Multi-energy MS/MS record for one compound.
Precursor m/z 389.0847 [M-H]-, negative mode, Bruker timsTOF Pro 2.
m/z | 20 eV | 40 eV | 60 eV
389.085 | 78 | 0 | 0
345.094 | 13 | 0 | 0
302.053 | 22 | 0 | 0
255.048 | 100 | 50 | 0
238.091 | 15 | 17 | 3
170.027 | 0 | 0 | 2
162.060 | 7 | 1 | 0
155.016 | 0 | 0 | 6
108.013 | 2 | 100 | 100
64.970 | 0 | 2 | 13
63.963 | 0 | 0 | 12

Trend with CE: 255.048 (C7H15N2O4S2-) dominant early, 108.013 (C2H6NO2S-) dominant late.
{"fragments": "345.094 C14H21N2O4S2-, 302.053 C12H16NO4S2-, 255.048 C7H15N2O4S2-, 238.091 C12H16NO2S-, 108.013 C2H6NO2S-, 64.970 HO2S-, 63.963 O2S-", "formula": "C15H22N2O6S2", "smiles": "Cc1c(C(=O)O)cccc1S(=O)(=O)N1CCCC(S(=O)(=O)N(C)C)C1"}
